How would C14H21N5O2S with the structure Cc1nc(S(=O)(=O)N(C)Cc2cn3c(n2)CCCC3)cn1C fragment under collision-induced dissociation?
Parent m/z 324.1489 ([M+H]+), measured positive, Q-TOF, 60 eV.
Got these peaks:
Major (>30%): 135.092
Moderate (5-30%): 94.052; 107.060; 108.081; 118.066; 120.068
Minor (<5%): 80.050; 81.045; 82.065; 91.054; 93.057; 94.064; 119.063; 133.076
CCS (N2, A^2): 174.6
